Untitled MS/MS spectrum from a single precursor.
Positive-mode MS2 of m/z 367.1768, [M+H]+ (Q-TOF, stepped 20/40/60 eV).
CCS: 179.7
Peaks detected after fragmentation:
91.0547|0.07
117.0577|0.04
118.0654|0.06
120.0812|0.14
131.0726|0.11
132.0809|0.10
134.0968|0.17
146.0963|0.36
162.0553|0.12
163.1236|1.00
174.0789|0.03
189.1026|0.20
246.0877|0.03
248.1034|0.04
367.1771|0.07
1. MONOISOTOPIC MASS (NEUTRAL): 366.1692
2. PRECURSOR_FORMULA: C20H23N4O3+
3. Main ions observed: 189.1026 C11H13N2O+; 163.1236 C10H15N2+; 162.0553 C9H8NO2+; 146.0963 C10H12N+; 134.0968 C9H12N+; 132.0809 C9H10N+; 131.0726 C9H9N+; 120.0812 C8H10N+
4. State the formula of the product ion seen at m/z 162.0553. C9H8NO2+
5. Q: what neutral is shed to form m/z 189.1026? C9H10N2O2
6. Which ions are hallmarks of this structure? 91.0547 = benzyl/tropylium
7. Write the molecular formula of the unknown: C20H22N4O3
8. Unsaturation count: 12
9. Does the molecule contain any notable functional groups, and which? aniline nitrogen, urea, benzene ring
10. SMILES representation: C(Cn1c(=O)oc2ccccc21)NC(=O)N1CCN(C)c2ccccc2C1
